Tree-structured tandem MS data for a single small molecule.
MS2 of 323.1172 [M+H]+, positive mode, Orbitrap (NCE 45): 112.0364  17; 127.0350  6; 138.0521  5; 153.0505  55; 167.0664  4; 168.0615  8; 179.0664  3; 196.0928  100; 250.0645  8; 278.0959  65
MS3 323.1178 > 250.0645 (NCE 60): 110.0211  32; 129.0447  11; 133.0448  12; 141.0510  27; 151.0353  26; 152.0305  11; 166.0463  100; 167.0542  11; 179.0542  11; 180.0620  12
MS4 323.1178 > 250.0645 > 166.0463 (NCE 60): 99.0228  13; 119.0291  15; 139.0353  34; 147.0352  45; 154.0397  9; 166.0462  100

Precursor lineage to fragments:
C14H16F5N2O+ -(C3H7NO)-> C11H9F5N+ -(C2H3F3)-> C9H6F2N+
Which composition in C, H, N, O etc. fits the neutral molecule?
C14H15F5N2O
Annotated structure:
NC1CCC(c2cccc(F)c2F)CN(CC(F)(F)F)C1=O
